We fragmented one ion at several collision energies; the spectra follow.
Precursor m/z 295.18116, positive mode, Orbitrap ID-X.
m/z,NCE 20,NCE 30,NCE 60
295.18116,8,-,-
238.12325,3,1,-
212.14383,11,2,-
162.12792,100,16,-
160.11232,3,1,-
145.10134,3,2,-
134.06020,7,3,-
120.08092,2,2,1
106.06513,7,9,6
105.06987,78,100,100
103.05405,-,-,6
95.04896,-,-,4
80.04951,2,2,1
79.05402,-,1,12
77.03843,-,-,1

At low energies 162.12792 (C11H16N+) dominates the spectrum; 105.06987 (C8H9+) does so at high energies.
Adduct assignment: [M+H]+. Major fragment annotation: 162.12792 C11H16N+, 105.06987 C8H9+, 79.05402 C6H7+. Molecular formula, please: C19H22N2O. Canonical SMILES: C1(c2cc[nH]c2C(=O)N(Cc2ccccc2C)C2CC2)CC1.
